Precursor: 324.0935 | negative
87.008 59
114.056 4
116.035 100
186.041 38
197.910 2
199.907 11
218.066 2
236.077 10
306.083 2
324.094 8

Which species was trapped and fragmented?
[M-H]-
Formulas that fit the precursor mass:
C11H19NO10 (-0.4 ppm), C21H12FN3 (-2.3 ppm), C8H17ClFN9S (+2.3 ppm); 30 CHNOPSFCl formulas within 5 ppm
Which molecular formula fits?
C11H19NO10
Assign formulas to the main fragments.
186.041 C7H8NO5-, 116.035 C4H6NO3-, 87.008 C3H3O3-
Can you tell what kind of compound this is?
Carbohydrates and carbohydrate conjugates
Natural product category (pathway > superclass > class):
Carbohydrates; Aminosugars and aminoglycosides
Output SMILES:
O=C(CO)NC1C(O)CC(O)(C(=O)O)OC1C(O)C(O)CO
Best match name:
3,5-Dideoxy-5-((Hydroxyacetyl)amino)-D-glycero-D-galacto-2-nonulosonic Acid
Organism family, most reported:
Hominidae
MS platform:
Orbitrap ID-X
CE:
NCE 20
